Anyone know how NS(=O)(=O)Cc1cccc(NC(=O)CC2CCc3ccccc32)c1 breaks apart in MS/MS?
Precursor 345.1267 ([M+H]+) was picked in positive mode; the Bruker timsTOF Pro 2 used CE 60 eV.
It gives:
strong (>30%): 91.054 93.057 108.081 115.054 117.070 128.062 129.070 131.086
medium (5-30%): 79.054 81.070 106.065 127.054
